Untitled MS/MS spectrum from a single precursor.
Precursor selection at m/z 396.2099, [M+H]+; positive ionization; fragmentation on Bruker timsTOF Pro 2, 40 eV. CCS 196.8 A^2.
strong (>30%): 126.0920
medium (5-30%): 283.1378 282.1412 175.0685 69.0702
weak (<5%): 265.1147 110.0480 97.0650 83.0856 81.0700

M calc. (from [M+H]+): 396.2099 - 1.0073 = 395.2026 Da
Within 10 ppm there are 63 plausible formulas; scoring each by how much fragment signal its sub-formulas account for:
C15H25N9O4 -0.8 ppm, 100%
C20H27F2N3O3 +1.5 ppm, 100%
C14H29N5O8 +2.6 ppm, 100%
C16H26FN9S +2.6 ppm, 100%
C23H26FN3O2 +4.3 ppm, 100%
Explained-intensity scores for C20H27F2N3O3 and C15H25N9O4 are indistinguishable; the molecular formula is C20H27F2N3O3 (+1.5 ppm, RDBE 8).
How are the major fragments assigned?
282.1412 C14H18F2N3O+, loss of C6H10O2
175.0685 C7H9F2N2O+, loss of C13H19NO2
126.0920 C7H12NO+, loss of C13H16F2N2O2
69.0702 C5H9+, loss of C15H19F2N3O3
Suggested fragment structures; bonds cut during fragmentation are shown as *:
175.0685 *Nc1cccc(OCC(F)F)n1
69.0702 *C1CCCC1
Assigned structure O=C(Nc1cccc(OCC(F)F)n1)C1CCC(NC(=O)C2CCCC2)CC1; molecular formula C20H27F2N3O3.
